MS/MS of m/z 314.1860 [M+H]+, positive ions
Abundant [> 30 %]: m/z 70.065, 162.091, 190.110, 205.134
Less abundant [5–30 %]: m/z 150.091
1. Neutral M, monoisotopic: 313.1790
2. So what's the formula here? C18H23N3O2
3. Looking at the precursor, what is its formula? C18H24N3O2+
4. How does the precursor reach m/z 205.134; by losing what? C6H7NO
5. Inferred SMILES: COc1ccccc1N1CCN(Cc2cc(C3CC3)on2)CC1
6. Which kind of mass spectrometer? Orbitrap ID-X
7. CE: NCE 45
